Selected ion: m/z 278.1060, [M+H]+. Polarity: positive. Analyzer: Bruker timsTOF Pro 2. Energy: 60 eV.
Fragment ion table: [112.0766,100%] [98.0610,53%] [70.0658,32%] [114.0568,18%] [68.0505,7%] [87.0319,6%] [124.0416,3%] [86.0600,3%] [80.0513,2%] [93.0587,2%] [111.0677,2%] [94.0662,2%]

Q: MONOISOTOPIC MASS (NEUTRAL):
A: 277.0984
Q: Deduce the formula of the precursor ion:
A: C11H20NO5S+
Q: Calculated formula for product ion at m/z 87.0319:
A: C3H5NO2+
Q: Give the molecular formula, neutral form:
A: C11H19NO5S
Q: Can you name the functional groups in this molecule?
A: carboxylic acid, amide, pyrrolidine
Q: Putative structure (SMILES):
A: CC(C)CS(=O)(=O)CC(=O)N1CCC(C(=O)O)C1
